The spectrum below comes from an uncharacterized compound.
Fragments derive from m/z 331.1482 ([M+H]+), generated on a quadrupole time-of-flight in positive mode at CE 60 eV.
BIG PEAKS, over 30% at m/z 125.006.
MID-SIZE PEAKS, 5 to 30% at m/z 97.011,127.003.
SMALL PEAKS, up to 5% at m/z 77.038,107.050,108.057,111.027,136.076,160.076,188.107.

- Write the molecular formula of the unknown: C18H22N2O2S
- Which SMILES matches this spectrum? COc1cccc(N2CCC(CNC(=O)c3ccc(C)s3)C2)c1
- Compound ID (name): N-{[1-(3-methoxyphenyl)pyrrolidin-3-yl]methyl}-5-methylthiophene-2-carboxamide
